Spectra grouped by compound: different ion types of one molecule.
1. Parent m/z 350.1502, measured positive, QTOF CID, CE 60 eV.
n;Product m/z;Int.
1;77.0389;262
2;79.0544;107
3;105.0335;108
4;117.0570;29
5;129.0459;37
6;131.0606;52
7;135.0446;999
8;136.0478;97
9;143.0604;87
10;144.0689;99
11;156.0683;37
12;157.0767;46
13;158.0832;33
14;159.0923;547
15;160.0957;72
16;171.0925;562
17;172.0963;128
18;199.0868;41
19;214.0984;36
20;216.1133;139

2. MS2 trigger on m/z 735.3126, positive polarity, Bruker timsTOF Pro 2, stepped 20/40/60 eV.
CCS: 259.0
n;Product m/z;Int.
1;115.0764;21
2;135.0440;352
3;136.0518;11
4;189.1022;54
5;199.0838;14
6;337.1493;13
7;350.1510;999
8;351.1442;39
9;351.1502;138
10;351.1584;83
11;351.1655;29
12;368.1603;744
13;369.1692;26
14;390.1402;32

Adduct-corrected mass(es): 367.1535 from 350.1502 as [M+H-H2O]+; 367.1527 from 735.3126 as [2M+H]+.
What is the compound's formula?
C20H21N3O4
Peak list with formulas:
from the [2M+H]+ precursor, 368.1603 C20H22N3O4+, 350.1510 C20H20N3O3+, 189.1022 C11H13N2O+, 135.0440 C8H7O2+
Annotated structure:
O=C(CNc1ccccc1N1CCCC1=O)NCc1ccc2c(c1)OCO2
